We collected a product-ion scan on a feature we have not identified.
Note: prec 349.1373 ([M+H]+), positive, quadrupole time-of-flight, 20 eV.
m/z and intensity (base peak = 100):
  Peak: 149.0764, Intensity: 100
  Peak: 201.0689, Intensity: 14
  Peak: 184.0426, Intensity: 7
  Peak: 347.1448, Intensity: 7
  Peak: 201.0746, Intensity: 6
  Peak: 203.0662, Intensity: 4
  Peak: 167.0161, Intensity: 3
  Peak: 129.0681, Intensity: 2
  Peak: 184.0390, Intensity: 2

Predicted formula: C18H21FN2O2S. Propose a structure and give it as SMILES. CC1Cc2ccc(F)cc2C1NCCc1ccc(S(N)(=O)=O)cc1.
